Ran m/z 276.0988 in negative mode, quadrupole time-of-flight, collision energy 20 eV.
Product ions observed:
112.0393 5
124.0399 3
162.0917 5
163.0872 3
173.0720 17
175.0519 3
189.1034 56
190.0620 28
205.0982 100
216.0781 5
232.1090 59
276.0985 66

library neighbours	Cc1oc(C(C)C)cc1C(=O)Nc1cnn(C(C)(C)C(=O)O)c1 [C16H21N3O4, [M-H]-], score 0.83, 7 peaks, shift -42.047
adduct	[M-H]-
candidate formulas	C13H15N3O4 (-0.6 ppm), C8H16ClN7O2 (+2.4 ppm), C12H18F2NO2P (+6.3 ppm), C11H20FN3S2 (-7.9 ppm), C11H14F3N3O2 (+8.2 ppm); 22 CHNOPSFCl formulas within 10 ppm
formula	C13H15N3O4
rdbe	8
smiles	Cc1cc(C(=O)Nc2cnn(C(C)(C)C(=O)O)c2)co1
name	2-methyl-2-[4-(5-methylfuran-3-amido)-1H-pyrazol-1-yl]propanoic acid
